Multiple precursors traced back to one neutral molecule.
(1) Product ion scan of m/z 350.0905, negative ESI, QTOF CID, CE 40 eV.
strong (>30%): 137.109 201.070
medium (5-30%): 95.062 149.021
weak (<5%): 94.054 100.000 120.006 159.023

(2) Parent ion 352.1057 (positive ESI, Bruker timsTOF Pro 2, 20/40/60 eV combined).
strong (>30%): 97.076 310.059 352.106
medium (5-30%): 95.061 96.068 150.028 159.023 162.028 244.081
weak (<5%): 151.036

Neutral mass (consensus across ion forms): 351.0978 from 350.0905 as [M-H]-, 351.0984 from 352.1057 as [M+H]+
Formula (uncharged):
C12H16F3N5O2S
MS2 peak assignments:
from the [M-H]- precursor, 201.070 C8H13N2O2S-; 159.023 C5H7N2O2S-; 137.109 C8H13N2-; 95.062 C5H7N2-
Report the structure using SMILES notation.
Cc1nn(C(C)C)c(C)c1S(=O)(=O)Nc1cc(C(F)(F)F)n[nH]1
